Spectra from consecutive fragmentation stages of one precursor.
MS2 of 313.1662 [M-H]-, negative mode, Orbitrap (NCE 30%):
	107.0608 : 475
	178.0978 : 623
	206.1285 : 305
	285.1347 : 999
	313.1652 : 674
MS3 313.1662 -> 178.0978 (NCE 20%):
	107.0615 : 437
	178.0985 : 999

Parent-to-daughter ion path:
C17H21N4O2- -(C8H9NO)-> C9H12N3O-
Which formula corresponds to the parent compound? C17H22N4O2
Propose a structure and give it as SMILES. c1ccnc(OCC)c1CNC(=O)C1CCc2nc(C)[nH]c2C1
